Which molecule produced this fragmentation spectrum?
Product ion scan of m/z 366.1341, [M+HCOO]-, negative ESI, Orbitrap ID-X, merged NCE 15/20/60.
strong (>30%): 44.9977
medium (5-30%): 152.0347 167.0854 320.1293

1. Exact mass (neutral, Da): 321.1365
2. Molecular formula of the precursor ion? C21H20NO5-
3. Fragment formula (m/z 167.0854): C13H11-
4. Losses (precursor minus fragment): CH2O2 (formic acid from the adduct) to 320.1293
5. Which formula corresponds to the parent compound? C20H19NO3
6. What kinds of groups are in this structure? amide, alcohol, benzene ring, furan
7. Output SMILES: c1(CC(=O)NCC(O)c2ccoc2)ccc(-c2ccccc2)cc1
